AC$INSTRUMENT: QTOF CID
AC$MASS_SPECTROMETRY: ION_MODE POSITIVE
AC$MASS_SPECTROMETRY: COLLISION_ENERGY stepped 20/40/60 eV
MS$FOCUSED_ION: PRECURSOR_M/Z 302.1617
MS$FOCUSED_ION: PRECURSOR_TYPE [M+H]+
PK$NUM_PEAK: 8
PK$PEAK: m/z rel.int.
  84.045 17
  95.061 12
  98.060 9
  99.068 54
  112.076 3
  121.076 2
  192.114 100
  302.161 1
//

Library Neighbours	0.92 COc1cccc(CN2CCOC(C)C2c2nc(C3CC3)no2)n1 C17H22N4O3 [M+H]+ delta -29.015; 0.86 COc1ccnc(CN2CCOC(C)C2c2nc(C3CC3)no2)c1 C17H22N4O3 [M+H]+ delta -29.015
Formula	C15H19N5O2
Fragments	192.114 C10H14N3O+, 98.060 C5H8NO+, 95.061 C5H7N2+, 84.045 C4H6NO+
Groups	tertiary amine, morpholine, pyrimidine
Smiles	CC1OCCN(Cc2ncccn2)C1c1nc(C2CC2)no1
